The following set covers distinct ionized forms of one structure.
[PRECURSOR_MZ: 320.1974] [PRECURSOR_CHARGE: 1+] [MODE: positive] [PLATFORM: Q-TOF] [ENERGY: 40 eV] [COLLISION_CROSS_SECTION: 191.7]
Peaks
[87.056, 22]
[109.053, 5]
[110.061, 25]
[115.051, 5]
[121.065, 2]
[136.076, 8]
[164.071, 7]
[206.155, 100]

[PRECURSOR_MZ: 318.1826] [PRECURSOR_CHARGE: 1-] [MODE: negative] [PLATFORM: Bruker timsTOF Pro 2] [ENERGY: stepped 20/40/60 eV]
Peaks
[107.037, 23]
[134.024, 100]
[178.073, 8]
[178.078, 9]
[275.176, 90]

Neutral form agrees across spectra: 319.1901 from 320.1974 as [M+H]+; 319.1899 from 318.1826 as [M-H]-.
{"formula": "C17H25N3O3", "fragments": "from the [M+H]+ precursor, 206.155 C13H20NO+; 164.071 C9H10NO2+; 136.076 C8H10NO+; 110.061 C6H8NO+; 87.056 C3H7N2O+", "smiles": "CC(NC(N)=O)C(=O)Nc1ccc(OCC2CCCCC2)cc1", "name": "2-(carbamoylamino)-N-[4-(cyclohexylmethoxy)phenyl]propanamide"}
